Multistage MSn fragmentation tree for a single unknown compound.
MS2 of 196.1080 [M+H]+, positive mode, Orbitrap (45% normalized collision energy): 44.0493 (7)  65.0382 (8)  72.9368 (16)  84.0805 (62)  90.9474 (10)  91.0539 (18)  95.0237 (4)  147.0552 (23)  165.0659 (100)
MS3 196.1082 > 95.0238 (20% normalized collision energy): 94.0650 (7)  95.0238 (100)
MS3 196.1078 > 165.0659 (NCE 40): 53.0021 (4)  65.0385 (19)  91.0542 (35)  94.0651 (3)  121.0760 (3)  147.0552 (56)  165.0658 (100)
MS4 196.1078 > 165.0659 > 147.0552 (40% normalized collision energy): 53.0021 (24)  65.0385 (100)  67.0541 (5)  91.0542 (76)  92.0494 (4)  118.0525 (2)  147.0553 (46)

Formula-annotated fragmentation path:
C9H14N3O2+ -(C5H11NO)-> C4H3N2O+
C9H14N3O2+ -(CH5N)-> C8H9N2O2+ -(H2O)-> C8H7N2O+
1. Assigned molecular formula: C9H13N3O2
2. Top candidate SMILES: CN1CCCC1c1cc(C(=O)O)n[nH]1
